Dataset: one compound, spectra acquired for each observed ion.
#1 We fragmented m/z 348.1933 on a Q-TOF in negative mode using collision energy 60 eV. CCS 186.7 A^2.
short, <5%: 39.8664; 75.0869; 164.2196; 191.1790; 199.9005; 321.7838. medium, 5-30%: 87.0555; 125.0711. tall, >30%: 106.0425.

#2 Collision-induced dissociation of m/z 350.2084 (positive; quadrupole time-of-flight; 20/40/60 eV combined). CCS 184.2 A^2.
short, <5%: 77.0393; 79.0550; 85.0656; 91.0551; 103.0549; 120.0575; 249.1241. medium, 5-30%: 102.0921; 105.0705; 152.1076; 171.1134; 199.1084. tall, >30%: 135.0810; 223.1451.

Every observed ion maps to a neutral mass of 349.2006 from 348.1933 as [M-H]-, 349.2011 from 350.2084 as [M+H]+.
1. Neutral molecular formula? C18H27N3O4
2. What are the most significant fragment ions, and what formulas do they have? from the [M+H]+ precursor, 223.1451 C12H19N2O2+, 199.1084 C9H15N2O3+, 171.1134 C8H15N2O2+, 152.1076 C9H14NO+, 135.0810 C9H11O+
3. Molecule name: (2S)-N-[2-(4-methoxyphenyl)ethyl]-2-({[(oxolan-2-yl)methyl]carbamoyl}amino)propanamide
4. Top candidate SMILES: COc1ccc(CCNC(=O)C(C)NC(=O)NCC2CCCO2)cc1
